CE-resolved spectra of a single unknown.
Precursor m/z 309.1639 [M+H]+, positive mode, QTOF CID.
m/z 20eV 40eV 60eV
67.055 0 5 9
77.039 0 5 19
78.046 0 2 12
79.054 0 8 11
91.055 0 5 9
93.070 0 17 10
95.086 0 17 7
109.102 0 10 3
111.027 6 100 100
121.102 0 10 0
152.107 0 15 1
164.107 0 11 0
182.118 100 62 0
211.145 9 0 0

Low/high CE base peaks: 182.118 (C10H16NO2+) / 111.027 (C6H7S+).
{"fragments": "182.118 C10H16NO2+, 164.107 C10H14NO+, 152.107 C9H14NO+, 121.102 C9H13+, 111.027 C6H7S+, 95.086 C7H11+, 93.070 C7H9+, 79.054 C6H7+", "formula": "C16H24N2O2S", "smiles": "Cc1csc(CNC(=O)N2CCC(C3CCOCC3)C2)c1"}
